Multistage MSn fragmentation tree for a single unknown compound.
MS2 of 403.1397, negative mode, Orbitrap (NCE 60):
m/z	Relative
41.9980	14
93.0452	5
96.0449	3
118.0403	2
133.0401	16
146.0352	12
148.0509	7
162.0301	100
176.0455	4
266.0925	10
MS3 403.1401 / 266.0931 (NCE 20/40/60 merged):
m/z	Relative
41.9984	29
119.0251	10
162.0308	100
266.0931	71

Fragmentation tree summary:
C22H19N4O4-, minus C7H7NO2 gives C15H12N3O2-
adduct	[M-H]-
formula	C22H20N4O4
smiles	c1cccc(CCn2c(=O)c3ncccc3n(CC(=O)NCc3ccco3)c2=O)c1
